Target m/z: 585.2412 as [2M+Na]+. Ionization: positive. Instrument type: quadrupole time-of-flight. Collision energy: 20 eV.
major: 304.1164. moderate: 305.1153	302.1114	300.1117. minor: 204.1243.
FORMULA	C14H19NO5
PRECURSOR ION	C28H38N2NaO10+
FRAGMENTS	304.1164 C14H19NNaO5+
NAME	5-(3-methoxy-3-methylbutanoyl)-4H,5H,6H,7H-furo[3,2-c]pyridine-4-carboxylic acid
SMILES	COC(C)(C)CC(=O)N1CCc2occc2C1C(=O)O
